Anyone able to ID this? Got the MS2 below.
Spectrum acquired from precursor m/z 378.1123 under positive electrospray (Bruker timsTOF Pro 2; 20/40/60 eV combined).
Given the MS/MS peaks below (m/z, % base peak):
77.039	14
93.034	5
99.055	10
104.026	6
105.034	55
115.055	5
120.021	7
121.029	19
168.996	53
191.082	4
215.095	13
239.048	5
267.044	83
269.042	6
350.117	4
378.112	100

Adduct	[M+H]+
Formula	C17H19N3O5S
Smiles	C#CC1COCCN1C(=O)c1cccc(S(=O)(=O)N2CCNC(=O)C2)c1
